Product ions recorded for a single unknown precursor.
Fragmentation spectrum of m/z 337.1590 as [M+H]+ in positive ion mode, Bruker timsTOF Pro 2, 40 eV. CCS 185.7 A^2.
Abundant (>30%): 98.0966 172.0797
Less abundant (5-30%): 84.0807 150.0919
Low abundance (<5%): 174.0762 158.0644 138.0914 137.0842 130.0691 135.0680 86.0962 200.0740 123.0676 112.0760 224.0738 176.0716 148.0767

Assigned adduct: [M+H]+. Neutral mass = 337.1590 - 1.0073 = 336.1517 Da.
Filtering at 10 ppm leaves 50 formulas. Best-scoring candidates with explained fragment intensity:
C14H25FN2O4S -0.5 ppm, 99%
C15H18F2N6O +2.1 ppm, 99%
C17H24N2O3S +2.9 ppm, 98%
C15H21FN6S -4.5 ppm, 99%
C10H21FN8O2S +7.4 ppm, 100%
Candidates C17H24N2O3S and C10H21FN8O2S share identical fragment coverage; final call C17H24N2O3S (+2.9 ppm, RDBE 7).
Major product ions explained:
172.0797 C8H14NOS+, loss of C9H11NO2
158.0644 C7H12NOS+, loss of C10H13NO2
150.0919 C9H12NO+, loss of C8H13NO2S
138.0914 C8H12NO+, loss of C9H13NO2S
98.0966 C6H12N+, loss of C11H13NO3S
84.0807 C5H10N+, loss of C12H15NO3S; tetrahydropyridinium (piperidine type)
Substructures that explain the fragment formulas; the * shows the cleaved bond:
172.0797 *CSCC(=O)N1CCCCC1
158.0644 *SCC(=O)N1CCCCC1
150.0919 *CC(=O)Nc1cc(C)ccc1*
138.0914 *Nc1cc(C)ccc1OC
It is N-(2-methoxy-5-methylphenyl)-2-{[2-oxo-2-(piperidin-1-yl)ethyl]sulfanyl}acetamide, C17H24N2O3S; SMILES string C1CCCCN1C(=O)CSCC(=O)Nc1cc(C)ccc1OC.
